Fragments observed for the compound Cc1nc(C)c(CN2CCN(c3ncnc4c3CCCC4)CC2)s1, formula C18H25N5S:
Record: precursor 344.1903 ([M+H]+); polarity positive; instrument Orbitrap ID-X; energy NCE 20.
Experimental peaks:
126.037;395 C6H8NS+
217.145;22 C12H17N4+
219.160;395 C12H19N4+
344.190;999 C18H26N5S+
